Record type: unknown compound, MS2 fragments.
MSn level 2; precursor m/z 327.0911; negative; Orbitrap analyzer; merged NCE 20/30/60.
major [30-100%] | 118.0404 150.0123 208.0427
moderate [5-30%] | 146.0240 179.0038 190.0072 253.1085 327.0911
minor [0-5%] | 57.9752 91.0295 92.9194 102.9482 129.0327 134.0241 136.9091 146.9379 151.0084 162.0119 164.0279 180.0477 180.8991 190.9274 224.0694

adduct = [M-H]-
formula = C16H16N4O2S
rdbe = 11
groups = amide; thioether; benzene ring; pyridine
smiles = CCOc1ccc(NC(=O)CSc2nnc3ccccn23)cc1
